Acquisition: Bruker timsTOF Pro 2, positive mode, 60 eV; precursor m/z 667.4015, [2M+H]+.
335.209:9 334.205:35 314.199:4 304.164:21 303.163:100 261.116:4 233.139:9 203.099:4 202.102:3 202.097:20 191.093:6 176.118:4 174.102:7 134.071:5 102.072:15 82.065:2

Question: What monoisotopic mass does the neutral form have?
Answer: 333.1965
Question: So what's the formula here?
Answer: C17H24FN5O
Question: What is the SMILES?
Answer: CNCC1CC(F)CN1C(=O)c1cc(C)nc2c1cnn2C(C)C
